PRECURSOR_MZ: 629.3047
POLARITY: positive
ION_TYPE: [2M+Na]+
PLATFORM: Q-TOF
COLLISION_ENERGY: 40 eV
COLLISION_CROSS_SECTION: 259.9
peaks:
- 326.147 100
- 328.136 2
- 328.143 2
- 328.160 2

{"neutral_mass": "303.1583", "formula": "C16H21N3O3"}
